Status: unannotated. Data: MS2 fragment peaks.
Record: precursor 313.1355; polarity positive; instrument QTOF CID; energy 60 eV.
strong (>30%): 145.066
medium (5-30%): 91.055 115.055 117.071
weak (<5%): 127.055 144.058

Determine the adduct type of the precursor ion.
[M+H]+
Q: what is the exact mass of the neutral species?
312.1274
Fragmentation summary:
115.055 C9H7+; 91.055 C7H7+
Annotation, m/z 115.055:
C9H7+
Any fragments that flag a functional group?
91.055 = benzyl/tropylium
Formula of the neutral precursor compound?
C18H17FN2O2
Please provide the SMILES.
CC12CC(NC(=O)N1Cc1ccccc1F)c1ccccc1O2
